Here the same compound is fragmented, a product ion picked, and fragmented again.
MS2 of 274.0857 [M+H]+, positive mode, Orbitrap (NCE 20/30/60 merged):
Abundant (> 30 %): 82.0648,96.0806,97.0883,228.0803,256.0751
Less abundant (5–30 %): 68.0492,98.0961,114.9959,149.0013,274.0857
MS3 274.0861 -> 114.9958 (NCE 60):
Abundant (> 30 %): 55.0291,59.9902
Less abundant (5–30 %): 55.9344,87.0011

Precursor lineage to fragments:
C10H16N3O4S+ -(C7H13NO3)-> C3H3N2OS+
Formula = C10H15N3O4S
Smiles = N1(S(=O)(=O)c2cnc[nH]2)CCC(CC)(C(=O)O)C1
